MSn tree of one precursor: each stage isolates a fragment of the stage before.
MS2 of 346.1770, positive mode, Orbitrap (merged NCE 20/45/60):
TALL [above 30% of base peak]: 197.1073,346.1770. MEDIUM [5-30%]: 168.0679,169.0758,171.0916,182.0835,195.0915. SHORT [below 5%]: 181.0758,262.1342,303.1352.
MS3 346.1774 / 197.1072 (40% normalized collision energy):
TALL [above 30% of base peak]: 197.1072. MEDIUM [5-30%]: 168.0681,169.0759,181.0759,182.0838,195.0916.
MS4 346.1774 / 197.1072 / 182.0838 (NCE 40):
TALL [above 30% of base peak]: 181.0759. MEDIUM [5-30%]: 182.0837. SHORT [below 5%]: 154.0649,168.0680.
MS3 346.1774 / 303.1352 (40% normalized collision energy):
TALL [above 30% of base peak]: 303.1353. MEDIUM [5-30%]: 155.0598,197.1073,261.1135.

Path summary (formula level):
C19H20N7+, minus C6H7N5 gives C13H13N2+, minus CH3 gives C12H10N2+
C19H20N7+, minus C2H5N gives C17H15N6+
ADDUCT: [M+H]+
FORMULA: C19H19N7
SMILES: c1cc2cccnc2nc1C1CCN(c2cc(C)nc3ncnn23)CC1
